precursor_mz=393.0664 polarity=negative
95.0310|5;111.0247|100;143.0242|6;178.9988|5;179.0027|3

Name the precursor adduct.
[M+HCOO]-
MolecularFormula:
C17H14ClFN2O3
Groups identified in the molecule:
alcohol, benzene ring, pyrimidine, aryl fluoride, aryl chloride
Structure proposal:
O=c1c2ccc(Cl)cc2ncn1CC(O)COc1ccc(F)cc1
Name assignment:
7-chloro-3-[3-(4-fluorophenoxy)-2-hydroxypropyl]-3,4-dihydroquinazolin-4-one
Instrument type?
Bruker timsTOF Pro 2
Which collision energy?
60 eV
CCS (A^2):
189.6
